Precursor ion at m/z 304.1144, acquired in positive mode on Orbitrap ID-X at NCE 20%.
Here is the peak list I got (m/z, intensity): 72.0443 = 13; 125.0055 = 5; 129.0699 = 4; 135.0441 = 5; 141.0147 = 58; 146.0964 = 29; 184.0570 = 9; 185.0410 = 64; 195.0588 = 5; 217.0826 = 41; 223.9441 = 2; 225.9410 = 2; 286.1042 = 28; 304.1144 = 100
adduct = [M+H]+
neutral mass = 303.1071
formula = C17H15F2NO2
smiles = c1cccc(C2CN(C(=O)c3c(F)cccc3F)CCO2)c1
